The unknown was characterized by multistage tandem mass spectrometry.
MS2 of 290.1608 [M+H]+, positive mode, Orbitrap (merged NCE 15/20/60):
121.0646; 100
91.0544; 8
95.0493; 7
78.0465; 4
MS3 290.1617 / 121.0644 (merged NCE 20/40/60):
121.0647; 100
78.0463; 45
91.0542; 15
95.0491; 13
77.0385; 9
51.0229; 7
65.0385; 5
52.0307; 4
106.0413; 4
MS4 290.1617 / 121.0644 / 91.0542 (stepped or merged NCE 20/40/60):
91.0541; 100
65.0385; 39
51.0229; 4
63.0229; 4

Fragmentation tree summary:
C14H20N5O2+, minus C6H11N5O gives C8H9O+, minus CH2O gives C7H7+
Proposed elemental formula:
C14H19N5O2
Identify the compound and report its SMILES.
COc1ccc(Cn2nnnc2N2CCCOCC2)cc1
